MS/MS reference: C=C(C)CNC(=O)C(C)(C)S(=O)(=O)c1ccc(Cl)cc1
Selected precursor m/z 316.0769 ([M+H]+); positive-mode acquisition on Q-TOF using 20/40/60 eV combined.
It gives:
72.081 4 C4H10N+
111.000 7 C6H4Cl+
112.113 9 C7H14N+
125.016 2 C7H6Cl+
126.092 20 C7H12NO+
130.972 18 C5H4ClS+
140.108 12 C8H14NO+
141.115 100 C8H15NO+
153.047 4
158.968 63 C6H4ClOS+
298.068 3 C14H17ClNO2S+
316.078 42 C14H19ClNO3S+
